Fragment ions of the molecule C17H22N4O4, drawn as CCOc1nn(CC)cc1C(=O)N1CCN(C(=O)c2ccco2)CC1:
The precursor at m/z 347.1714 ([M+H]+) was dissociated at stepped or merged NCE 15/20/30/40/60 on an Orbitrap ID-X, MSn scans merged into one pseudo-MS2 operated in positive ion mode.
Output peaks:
mz	I(rel) %	assignment
43.029	19
55.018	3	C3H3O+
111.019	67
139.050	57	C6H7N2O2+
139.086	2	C7H11N2O+
157.061	18
167.082	100	C8H11N2O2+
347.171	11	C17H23N4O4+
